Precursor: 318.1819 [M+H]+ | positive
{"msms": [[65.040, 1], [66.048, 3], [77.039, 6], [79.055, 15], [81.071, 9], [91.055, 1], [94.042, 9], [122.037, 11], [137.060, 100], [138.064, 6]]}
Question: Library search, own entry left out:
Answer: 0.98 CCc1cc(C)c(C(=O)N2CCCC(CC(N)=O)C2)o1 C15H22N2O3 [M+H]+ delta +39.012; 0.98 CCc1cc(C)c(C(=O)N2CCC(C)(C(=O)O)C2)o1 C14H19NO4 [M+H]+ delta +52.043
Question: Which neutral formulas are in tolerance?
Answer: C12H26F3N3OS (-0.8 ppm), C17H23N3O3 (+2.2 ppm), C16H28ClNO3 (-3.6 ppm), C12H23F4N3O2 (+6.3 ppm); 22 CHNOPSFCl formulas within 10 ppm
Question: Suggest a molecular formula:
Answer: C17H23N3O3
Question: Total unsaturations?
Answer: 8
Question: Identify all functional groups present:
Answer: amide; furan
Question: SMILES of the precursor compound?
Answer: CCc1cc(C)c(C(=O)NC(C)c2nc(C3CCCC3)no2)o1
Question: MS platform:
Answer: Bruker timsTOF Pro 2
Question: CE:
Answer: 60 eV
Question: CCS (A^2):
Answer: 181.0
